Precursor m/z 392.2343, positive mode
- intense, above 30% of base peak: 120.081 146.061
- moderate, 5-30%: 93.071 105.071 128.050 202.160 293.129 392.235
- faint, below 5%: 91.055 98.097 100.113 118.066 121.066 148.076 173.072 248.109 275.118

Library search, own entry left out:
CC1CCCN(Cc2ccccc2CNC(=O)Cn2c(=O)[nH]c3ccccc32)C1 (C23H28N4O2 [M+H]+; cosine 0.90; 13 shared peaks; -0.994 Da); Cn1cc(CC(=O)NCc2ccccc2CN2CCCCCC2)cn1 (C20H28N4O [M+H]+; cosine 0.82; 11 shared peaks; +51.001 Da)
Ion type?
[M+H]+
Possible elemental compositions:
C13H32ClF2N7O2 (-1.0 ppm), C14H30FN9OS (-2.0 ppm), C24H29N3O2 (+2.7 ppm), C16H33N5O4S (+4.3 ppm), C19H30ClN7 (+4.9 ppm); 44 CHNOPSFCl formulas within 10 ppm
Give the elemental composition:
C24H29N3O2
Annotated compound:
N-({2-[(4-methylpiperidin-1-yl)methyl]phenyl}methyl)-2-oxo-1,2,3,4-tetrahydroquinoline-4-carboxamide
Canonical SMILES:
CC1CCN(Cc2ccccc2CNC(=O)C2CC(=O)Nc3ccccc32)CC1
MS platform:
Bruker timsTOF Pro 2
Which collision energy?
40 eV
CCS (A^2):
187.9
